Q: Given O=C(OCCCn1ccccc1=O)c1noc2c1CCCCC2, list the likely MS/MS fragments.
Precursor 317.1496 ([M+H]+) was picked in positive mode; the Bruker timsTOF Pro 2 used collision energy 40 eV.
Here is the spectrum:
78.034 3
80.049 16
96.045 2
108.045 27
136.076 100
164.071 2
